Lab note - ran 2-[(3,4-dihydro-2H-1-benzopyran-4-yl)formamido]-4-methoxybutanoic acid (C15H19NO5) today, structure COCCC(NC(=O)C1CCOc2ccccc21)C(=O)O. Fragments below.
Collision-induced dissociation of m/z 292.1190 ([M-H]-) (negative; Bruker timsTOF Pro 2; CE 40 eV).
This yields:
STRONG | 132.067,133.066,100.040
WEAK | 131.050,159.046
